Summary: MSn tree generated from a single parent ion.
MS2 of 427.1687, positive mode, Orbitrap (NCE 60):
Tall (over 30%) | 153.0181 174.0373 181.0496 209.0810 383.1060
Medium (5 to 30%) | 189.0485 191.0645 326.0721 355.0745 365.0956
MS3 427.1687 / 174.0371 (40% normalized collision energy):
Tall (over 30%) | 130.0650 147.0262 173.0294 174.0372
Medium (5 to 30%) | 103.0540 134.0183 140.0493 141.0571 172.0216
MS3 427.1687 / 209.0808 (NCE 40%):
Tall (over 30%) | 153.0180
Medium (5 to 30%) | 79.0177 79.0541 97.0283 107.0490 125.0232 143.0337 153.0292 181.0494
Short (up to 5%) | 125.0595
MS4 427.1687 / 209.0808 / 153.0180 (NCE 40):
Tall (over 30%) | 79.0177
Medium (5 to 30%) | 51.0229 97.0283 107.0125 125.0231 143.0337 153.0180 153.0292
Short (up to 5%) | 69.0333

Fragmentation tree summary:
C23H27N2O4S+, minus C13H19NO4 gives C10H8NS+
C23H27N2O4S+, minus C12H14N2S gives C11H13O4+, minus C4H8 gives C7H5O4+
- What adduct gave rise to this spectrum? [M+H]+
- Elemental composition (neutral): C23H26N2O4S
- Structure, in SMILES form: CCOc1cc(C(=O)NCc2cncc(-c3ccsc3)c2)cc(OCC)c1OCC
